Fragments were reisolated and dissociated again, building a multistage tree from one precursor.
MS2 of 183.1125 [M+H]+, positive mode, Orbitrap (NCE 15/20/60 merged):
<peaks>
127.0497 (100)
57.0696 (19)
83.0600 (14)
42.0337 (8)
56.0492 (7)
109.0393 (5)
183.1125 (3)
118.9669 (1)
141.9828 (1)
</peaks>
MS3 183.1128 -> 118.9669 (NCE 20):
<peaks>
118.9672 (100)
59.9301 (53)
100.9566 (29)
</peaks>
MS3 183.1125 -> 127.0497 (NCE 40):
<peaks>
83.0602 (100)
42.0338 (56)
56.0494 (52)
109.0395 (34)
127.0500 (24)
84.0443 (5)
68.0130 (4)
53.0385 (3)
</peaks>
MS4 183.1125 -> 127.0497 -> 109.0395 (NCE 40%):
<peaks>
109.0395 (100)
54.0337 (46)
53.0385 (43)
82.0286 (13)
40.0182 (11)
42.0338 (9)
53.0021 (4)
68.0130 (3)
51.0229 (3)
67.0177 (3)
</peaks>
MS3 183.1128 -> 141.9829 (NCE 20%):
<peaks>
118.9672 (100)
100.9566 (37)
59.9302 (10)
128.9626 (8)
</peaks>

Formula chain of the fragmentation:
C9H15N2O2+ -(C4H8)-> C5H7N2O2+ -(H2O)-> C5H5N2O+
Elemental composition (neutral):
C9H14N2O2
Write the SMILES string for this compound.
c1(C)c(C(=O)O)cnn1C(C)(C)C
